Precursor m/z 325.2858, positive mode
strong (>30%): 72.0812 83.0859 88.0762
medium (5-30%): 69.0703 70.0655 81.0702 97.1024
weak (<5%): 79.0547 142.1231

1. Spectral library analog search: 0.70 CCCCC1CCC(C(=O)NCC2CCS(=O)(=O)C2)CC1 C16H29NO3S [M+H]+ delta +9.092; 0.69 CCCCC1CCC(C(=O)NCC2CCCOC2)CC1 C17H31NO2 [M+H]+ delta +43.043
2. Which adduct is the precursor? [M+H]+
3. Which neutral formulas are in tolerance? C19H36N2O2 (+2.6 ppm), C12H33FN8O (+7.4 ppm), C14H34F2N6 (-8.6 ppm), C24H36 (-9.8 ppm)
4. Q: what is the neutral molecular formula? C19H36N2O2
5. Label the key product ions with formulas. 97.1024 C7H13+, 88.0762 C4H10NO+, 83.0859 C6H11+, 81.0702 C6H9+, 72.0812 C4H10N+
6. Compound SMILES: CC(C)(C)C1CCC(C(=O)NCC(C)(C)N2CCOCC2)CC1
7. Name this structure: 4-tert-butyl-N-[2-methyl-2-(morpholin-4-yl)propyl]cyclohexane-1-carboxamide
8. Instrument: Bruker timsTOF Pro 2
9. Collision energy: 60 eV
10. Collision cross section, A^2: 183.4
